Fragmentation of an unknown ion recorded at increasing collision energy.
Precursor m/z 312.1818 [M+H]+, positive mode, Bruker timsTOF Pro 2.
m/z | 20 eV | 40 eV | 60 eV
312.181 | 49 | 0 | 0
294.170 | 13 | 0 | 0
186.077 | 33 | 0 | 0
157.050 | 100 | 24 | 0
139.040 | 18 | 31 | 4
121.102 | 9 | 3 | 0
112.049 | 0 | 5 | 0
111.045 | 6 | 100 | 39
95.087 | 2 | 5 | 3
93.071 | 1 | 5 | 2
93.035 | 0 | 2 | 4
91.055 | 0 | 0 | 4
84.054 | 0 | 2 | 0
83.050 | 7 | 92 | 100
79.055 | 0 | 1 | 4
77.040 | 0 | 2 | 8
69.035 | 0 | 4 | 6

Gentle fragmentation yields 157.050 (C7H9O4+) as the main ion, while stronger fragmentation makes 83.050 (C5H7O+) the main ion.
Fragments	294.170 C16H24NO4+, 186.077 C8H12NO4+, 157.050 C7H9O4+, 139.040 C7H7O3+, 111.045 C6H7O2+, 83.050 C5H7O+
Formula	C16H25NO5
Smiles	CC1(CNC(=O)C2=CC(O)C(O)C(O)C2)CCOC1C1CC1
